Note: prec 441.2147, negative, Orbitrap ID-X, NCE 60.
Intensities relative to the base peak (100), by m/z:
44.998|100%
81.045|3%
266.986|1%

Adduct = [M+HCOO]-
Formula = C22H28N4O3
Groups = methoxy, urea, benzene ring, piperazine
Smiles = C1CN(C(=O)N(C)Cc2ccccc2)CCN1C(=O)NCc1cccc(OC)c1
